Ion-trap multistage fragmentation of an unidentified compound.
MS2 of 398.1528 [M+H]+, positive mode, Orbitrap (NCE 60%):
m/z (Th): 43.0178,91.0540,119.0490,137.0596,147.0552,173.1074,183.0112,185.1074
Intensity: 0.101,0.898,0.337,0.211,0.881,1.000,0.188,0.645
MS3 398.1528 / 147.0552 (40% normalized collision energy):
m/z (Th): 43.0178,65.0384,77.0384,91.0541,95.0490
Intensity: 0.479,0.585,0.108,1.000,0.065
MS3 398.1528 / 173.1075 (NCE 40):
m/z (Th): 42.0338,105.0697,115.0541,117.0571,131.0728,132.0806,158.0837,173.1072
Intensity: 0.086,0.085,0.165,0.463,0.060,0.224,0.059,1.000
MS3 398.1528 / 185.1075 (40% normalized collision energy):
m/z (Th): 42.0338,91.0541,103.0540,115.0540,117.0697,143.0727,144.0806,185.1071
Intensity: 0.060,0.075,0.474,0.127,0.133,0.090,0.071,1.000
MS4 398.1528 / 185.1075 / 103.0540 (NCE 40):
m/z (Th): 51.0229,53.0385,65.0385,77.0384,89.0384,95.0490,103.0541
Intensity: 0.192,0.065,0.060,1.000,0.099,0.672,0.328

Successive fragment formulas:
C21H24N3O3S+, minus C10H11NO3S gives C11H13N2+
C21H24N3O3S+, minus C9H11NO3S gives C12H13N2+, minus C4H6N2 gives C8H7+
formula: C21H23N3O3S
smiles: c1ccc(-c2c(C)nn(CCNS(=O)(=O)c3ccc(C(C)=O)cc3)c2C)cc1
